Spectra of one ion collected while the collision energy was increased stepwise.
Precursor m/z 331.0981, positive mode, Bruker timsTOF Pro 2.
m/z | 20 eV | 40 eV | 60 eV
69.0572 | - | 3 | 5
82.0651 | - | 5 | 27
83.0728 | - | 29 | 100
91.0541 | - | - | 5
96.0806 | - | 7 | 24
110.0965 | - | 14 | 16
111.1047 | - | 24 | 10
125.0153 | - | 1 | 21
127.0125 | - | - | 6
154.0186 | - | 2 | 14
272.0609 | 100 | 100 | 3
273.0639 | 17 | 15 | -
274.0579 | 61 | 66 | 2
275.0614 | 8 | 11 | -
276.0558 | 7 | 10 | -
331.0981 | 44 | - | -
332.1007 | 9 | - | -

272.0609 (C13H16Cl2NO+) is most intense at low collision energy but is overtaken by 83.0728 (C5H9N+) at high collision energy.
Adduct: [M+H]+
Fragments: 272.0609 C13H16Cl2NO+; 125.0153 C7H6Cl+; 111.1047 C7H13N+; 110.0965 C7H12N+; 96.0806 C6H10N+; 83.0728 C5H9N+; 82.0651 C5H8N+
Formula: C15H20Cl2N2O2
Name: 1-[2-(3,5-dichlorophenoxy)ethyl]-N-methylpiperidine-2-carboxamide
Smiles: CNC(=O)C1CCCCN1CCOc1cc(Cl)cc(Cl)c1
